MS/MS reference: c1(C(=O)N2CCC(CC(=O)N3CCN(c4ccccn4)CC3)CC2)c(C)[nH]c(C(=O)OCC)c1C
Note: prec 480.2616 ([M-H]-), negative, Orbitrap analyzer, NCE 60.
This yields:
strong (>30%): 119.0608 124.0760 162.1027 245.1284 408.2393
medium (5-30%): 93.0451 94.0654 96.0450 288.1709
